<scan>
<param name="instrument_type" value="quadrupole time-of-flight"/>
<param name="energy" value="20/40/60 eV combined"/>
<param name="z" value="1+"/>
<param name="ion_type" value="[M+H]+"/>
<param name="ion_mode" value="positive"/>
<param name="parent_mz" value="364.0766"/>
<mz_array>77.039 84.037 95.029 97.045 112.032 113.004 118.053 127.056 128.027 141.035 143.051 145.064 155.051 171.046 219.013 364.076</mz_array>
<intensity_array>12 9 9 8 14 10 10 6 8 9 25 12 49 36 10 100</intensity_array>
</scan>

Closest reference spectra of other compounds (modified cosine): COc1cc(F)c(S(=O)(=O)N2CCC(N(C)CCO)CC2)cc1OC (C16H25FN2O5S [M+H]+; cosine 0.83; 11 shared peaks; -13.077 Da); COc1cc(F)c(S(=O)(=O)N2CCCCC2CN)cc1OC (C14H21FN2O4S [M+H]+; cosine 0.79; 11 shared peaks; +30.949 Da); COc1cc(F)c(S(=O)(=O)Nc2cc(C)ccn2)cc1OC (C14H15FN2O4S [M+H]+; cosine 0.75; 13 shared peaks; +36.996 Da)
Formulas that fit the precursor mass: C16H14FN3O4S (+1.2 ppm), C13H18ClF4NO2S (+2.8 ppm), C16H17ClF3NOS (+6.0 ppm), C14H13F4N3O2S (+7.9 ppm), C11H18ClF3N3O3P (-9.1 ppm); 123 CHNOPSFCl formulas within 10 ppm
Neutral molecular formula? C16H14FN3O4S
Resolved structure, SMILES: COc1cc(F)c(S(=O)(=O)Nc2cnc3ccccc3n2)cc1OC
So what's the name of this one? 2-fluoro-4,5-dimethoxy-N-(quinoxalin-2-yl)benzene-1-sulfonamide
